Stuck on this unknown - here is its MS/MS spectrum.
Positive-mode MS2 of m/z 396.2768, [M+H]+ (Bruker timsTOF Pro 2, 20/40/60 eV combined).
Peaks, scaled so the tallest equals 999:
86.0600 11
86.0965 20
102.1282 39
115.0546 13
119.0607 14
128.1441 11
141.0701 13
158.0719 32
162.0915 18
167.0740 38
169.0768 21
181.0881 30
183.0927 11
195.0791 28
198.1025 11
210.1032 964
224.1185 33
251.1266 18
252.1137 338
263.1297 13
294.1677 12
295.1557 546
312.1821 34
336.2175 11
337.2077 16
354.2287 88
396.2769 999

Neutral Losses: C3H6 (propene) to 354.2287
Formula: C23H33N5O
Smiles: Cc1nc2c3ccccc3nn2c(C)c1CCC(=O)NCCN(C(C)C)C(C)C
Name: N-{2-[bis(propan-2-yl)amino]ethyl}-3-{2,4-dimethylpyrimido[1,2-b]indazol-3-yl}propanamide
